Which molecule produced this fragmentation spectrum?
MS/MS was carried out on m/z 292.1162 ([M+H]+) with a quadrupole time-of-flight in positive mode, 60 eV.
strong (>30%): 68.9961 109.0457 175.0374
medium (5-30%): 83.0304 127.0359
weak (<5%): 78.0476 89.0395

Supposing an [M+H]+ ion, M works out to 292.1162 - 1.0073 = 291.1089 Da.
Mass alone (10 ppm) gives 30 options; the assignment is C13H16F3NO3, error +2.4 ppm, RDBE 5.
Here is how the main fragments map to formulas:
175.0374 C8H6F3O+, loss of C5H11NO2
127.0359 C7H5F2+, loss of C6H12FNO3
Pieces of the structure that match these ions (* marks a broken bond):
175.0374 *Cc1ccc(OC(F)(F)F)cc1
Conclusion: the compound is CN(Cc1ccc(OC(F)(F)F)cc1)C1COCC1O, formula C13H16F3NO3.
This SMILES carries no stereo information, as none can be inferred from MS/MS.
